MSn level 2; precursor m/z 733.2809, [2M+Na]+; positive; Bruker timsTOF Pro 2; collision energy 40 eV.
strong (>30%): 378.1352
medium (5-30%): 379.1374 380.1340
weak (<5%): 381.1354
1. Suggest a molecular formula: C17H25NO5S
2. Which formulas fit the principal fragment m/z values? 378.1352 C17H25NNaO5S+
